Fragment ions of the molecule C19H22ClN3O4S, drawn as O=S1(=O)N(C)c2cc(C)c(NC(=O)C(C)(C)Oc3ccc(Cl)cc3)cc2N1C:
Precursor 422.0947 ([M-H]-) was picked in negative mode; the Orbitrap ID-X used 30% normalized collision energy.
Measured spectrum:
#m/z|Relative
96.959|14
126.995|100
163.087|16
194.037|9
230.129|22
272.095|99
322.015|3
358.132|11
